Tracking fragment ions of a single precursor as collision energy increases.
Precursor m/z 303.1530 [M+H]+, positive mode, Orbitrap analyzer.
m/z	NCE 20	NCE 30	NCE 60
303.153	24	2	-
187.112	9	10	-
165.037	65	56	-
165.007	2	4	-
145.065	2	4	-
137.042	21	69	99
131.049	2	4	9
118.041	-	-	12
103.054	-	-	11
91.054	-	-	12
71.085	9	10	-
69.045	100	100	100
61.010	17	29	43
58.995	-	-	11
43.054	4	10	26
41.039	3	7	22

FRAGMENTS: 165.037 C9H9OS+, 137.042 C8H9S+, 118.041 C8H6O+, 103.054 C8H7+, 91.054 C7H7+, 71.085 C5H11+, 69.045 C3H5N2+, 43.054 C3H7+
FORMULA: C17H22N2OS
CLASS: Phenol ethers
SMILES: CCCCCOc1ccccc1C(=CSC)n1ccnc1
NAME: Neticonazole
